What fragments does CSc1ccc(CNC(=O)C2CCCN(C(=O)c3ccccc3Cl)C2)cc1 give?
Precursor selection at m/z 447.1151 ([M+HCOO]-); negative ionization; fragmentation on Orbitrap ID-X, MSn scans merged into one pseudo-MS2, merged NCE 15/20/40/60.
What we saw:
44.998	100
146.960	6
174.955	6
242.942	6
401.109	56	C21H22ClN2O2S-
